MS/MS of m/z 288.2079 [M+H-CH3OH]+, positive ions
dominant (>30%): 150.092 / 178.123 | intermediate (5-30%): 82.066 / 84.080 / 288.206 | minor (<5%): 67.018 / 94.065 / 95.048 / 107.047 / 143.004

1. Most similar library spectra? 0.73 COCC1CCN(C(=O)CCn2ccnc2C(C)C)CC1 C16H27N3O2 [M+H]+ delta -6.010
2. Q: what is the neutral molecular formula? C18H29N3O2
3. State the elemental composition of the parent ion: C17H26N3O+
4. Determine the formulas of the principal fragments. 178.123 C11H16NO+; 150.092 C9H12NO+; 84.080 C5H10N+
5. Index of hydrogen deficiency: 6
6. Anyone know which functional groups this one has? amide; methoxy; pyrrolidine; imidazole
7. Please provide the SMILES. COC1(CC(=O)N2CCCC2Cn2ccnc2C(C)C)CCC1
8. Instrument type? Bruker timsTOF Pro 2
9. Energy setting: 20/40/60 eV combined
10. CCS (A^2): 169.6
